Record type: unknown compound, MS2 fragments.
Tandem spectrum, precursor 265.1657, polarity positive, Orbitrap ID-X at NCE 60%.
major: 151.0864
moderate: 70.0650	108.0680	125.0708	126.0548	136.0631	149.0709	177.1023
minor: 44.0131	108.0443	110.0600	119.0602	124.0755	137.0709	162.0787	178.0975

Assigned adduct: [M+H]+. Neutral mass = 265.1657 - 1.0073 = 264.1584 Da.
Only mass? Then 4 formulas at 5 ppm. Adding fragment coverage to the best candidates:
C13H20N4O2 -0.8 ppm, 100%
C8H21ClN8 +2.5 ppm, 12%
C12H24O6 +4.3 ppm, 0%
In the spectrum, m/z 125.0708 is attributed to C6H9N2O+ from C13H20N4O2, which C8H21ClN8 cannot reproduce.
Scoring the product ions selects C13H20N4O2 (mass error -0.8 ppm, RDBE 6).
Fragment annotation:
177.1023 C10H13N2O+, loss of C3H8N2O
151.0864 C8H11N2O+, loss of C5H10N2O
149.0709 C8H9N2O+, loss of C5H12N2O
136.0631 C7H8N2O+, loss of C6H13N2O
125.0708 C6H9N2O+, loss of C7H12N2O
108.0680 C6H8N2+, loss of C7H13N2O2
70.0650 C4H8N+, loss of C9H13N3O2
The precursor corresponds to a C13H20N4O2 species with structure CCNC(=O)N1CCN(c2cc(OC)ccn2)CC1.
